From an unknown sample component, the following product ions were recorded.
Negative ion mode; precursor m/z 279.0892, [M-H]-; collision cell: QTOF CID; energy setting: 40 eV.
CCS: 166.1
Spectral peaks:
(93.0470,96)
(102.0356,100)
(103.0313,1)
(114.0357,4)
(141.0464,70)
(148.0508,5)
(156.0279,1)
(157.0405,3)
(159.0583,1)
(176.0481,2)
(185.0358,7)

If [M-H]- is correct, the neutral compound is 279.0892 + 1.0073 = 280.0965 Da.
Accurate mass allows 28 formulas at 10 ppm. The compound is C15H12N4O2 (+1.6 ppm, 12 rings plus double bonds).
Proposed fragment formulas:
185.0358 C10H5N2O2-, loss of C5H6N2
157.0405 C9H5N2O-, loss of C6H6N2O
148.0508 C7H6N3O-, loss of C8H5NO
141.0464 C9H5N2-, loss of C6H6N2O2
114.0357 C8H4N-, loss of C7H7N3O2
102.0356 C7H4N-, loss of C8H7N3O2
93.0470 C5H5N2-, loss of C10H6N2O2
Substructure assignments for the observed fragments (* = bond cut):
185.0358 *C(=O)CNC(=O)c1ccc(C#N)cc1
157.0405 *CNC(=O)c1ccc(C#N)cc1
148.0508 *NCC(=O)Nc1cccnc1
102.0356 *c1ccc(C#N)cc1
Result: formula C15H12N4O2, SMILES N#Cc1ccc(C(=O)NCC(=O)Nc2cccnc2)cc1
